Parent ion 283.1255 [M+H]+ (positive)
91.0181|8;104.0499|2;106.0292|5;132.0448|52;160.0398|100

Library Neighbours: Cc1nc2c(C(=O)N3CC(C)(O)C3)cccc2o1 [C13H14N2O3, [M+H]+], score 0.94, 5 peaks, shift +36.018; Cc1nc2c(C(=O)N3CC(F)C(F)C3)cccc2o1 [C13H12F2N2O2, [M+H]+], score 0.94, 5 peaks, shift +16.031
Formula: C14H16F2N2O2
Name: N-(2,2-difluoroethyl)-2-methyl-N-(propan-2-yl)-1,3-benzoxazole-4-carboxamide
Smiles: Cc1nc2c(C(=O)N(CC(F)F)C(C)C)cccc2o1
Instrument: Bruker timsTOF Pro 2
Collision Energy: 40 eV
Ccs: 159.0
